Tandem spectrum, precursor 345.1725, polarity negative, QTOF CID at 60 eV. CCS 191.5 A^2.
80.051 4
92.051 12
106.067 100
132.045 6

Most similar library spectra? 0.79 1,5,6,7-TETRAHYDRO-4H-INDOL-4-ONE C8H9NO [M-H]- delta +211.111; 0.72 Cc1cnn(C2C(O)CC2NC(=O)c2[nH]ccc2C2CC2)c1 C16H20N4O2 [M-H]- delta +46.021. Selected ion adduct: [M-H]-. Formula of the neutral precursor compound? C21H22N4O. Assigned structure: Cc1ccc(CC(=O)Nc2c(C)c(C3CC3)nn2-c2ccccc2)cn1. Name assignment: N-(3-cyclopropyl-4-methyl-1-phenyl-1H-pyrazol-5-yl)-2-(6-methylpyridin-3-yl)acetamide.
